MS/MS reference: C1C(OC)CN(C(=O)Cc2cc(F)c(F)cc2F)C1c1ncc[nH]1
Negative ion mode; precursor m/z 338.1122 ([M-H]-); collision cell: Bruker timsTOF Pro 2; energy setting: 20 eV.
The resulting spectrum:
- high, above 30% of base peak: 166.099 [C8H12N3O-], 171.006 [C8H2F3O-], 286.081, 318.108 [C16H14F2N3O2-]
- mid, 5-30%: 134.073 [C7H8N3-], 145.027 [C7H4F3-], 168.027 [C8H4F2NO-], 306.086 [C15H11F3N3O-], 338.113 [C16H15F3N3O2-]
- low, below 5%: 160.052 [C8H6N3O-], 268.069 [C15H8F2N3-], 298.100 [C16H13FN3O2-]
CCS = 173.2
